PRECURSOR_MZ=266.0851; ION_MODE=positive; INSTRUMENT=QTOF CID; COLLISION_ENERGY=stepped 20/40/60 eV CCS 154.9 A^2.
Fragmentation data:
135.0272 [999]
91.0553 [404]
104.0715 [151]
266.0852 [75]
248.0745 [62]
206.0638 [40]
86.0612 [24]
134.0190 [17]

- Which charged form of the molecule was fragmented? [M+H]+
- Elemental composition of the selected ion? C13H16NO3S+
- What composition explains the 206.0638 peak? C11H12NOS+
- State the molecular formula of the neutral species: C13H15NO3S
- How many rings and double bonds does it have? 7
- Moieties: carboxylic acid; amide; thioether; benzene ring
- Structure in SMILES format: CN(CCC(=O)O)C(=O)C1CSc2ccccc21
